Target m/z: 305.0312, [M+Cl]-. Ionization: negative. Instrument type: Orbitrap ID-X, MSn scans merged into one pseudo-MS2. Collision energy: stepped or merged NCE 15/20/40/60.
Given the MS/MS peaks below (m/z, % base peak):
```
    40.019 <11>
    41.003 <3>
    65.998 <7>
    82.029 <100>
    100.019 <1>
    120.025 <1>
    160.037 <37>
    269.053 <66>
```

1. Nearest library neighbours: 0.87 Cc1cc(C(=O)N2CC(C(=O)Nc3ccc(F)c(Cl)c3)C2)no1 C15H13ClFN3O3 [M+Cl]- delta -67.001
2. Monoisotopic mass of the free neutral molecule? 270.0616
3. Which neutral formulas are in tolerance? C7H15N2O7P (+0.4 ppm), C12H9F3N2O2 (+0.7 ppm), C14H13ClF2O (-1.9 ppm), C17H12ClF (+2.4 ppm); 19 CHNOPSFCl formulas within 5 ppm
4. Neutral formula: C12H9F3N2O2
5. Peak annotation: 269.053 C12H8F3N2O2-, 160.037 C7H5F3N-, 82.029 C4H4NO-, 65.998 C3NO-, 40.019 C2H2N-
6. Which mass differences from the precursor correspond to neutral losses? ClH (hydrogen chloride) to 269.053
7. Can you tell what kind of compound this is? Benzene and substituted derivatives / Anilides
8. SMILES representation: Cc1oncc1C(=O)Nc1ccc(C(F)(F)F)cc1
9. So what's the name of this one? leflunomide
